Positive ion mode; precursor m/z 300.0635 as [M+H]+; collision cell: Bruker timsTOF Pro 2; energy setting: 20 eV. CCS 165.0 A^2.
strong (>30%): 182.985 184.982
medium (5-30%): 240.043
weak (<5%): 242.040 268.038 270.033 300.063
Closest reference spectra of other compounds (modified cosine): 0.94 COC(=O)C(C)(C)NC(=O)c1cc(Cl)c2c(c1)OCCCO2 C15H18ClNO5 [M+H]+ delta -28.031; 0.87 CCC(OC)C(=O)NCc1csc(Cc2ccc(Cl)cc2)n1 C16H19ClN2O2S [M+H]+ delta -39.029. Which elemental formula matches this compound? C13H14ClNO5. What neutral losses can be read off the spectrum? CH4O (methanol) to 268.038. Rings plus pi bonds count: 7. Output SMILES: COC(=O)C(C)(C)NC(=O)c1cc(Cl)c2c(c1)OCO2.
